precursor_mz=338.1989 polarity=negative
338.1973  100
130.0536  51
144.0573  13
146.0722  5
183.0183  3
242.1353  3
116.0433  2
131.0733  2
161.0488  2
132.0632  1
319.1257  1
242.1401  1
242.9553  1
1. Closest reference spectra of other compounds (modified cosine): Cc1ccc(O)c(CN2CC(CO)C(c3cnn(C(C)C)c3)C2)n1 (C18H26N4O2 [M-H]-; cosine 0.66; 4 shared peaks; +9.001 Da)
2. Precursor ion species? [M-H]-
3. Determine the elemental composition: C19H25N5O
4. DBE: 10
5. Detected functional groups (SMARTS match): secondary amine; benzene ring; imidazole; pyrazole
6. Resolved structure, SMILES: CCn1ccnc1C(NCc1ccc2cn[nH]c2c1)C1CCOCC1
7. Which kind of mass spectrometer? Bruker timsTOF Pro 2
8. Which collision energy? 20/40/60 eV combined
9. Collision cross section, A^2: 191.2
